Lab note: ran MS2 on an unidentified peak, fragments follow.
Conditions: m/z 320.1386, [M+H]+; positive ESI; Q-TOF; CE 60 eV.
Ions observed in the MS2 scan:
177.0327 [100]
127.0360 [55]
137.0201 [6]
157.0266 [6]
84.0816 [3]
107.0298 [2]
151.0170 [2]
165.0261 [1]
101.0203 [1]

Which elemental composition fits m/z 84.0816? C5H10N+. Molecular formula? C14H17F4N3O. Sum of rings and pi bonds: 6. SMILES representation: C(F)(F)(F)c1cc(CNC2CCN(C(N)=O)CC2)ccc1F.
